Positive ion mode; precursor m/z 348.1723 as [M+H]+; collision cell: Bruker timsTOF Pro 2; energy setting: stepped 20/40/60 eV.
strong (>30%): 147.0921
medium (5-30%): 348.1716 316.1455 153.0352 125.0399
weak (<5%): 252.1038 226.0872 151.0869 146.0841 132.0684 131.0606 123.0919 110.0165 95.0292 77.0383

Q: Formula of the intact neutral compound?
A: C18H22FN3O3
Q: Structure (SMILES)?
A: c1(OC)cccc(C(=O)N2CC(OC)CC2c2nc(C)c(C)[nH]2)c1F
